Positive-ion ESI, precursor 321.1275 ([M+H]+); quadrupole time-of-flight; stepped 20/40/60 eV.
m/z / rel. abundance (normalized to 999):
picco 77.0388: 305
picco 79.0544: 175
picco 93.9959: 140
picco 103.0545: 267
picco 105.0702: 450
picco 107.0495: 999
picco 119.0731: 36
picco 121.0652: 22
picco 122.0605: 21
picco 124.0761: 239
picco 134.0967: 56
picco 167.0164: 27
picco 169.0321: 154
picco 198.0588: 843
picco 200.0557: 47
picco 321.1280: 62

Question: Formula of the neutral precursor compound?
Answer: C16H20N2O3S
Question: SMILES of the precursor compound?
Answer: CNS(=O)(=O)c1cccc(C(C)NCc2cccc(O)c2)c1
